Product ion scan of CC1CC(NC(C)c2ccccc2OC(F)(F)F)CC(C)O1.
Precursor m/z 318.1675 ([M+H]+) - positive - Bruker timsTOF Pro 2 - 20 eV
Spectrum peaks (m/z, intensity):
189.053 (100.0) = C9H8F3O+; 318.167 (25.3) = C16H23F3NO2+; 130.123 (15.4) = C7H16NO+; 113.097 (11.5) = C7H13O+; 69.070 (5.6) = C5H9+; 123.061 (2.1)
Collision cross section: 168.6
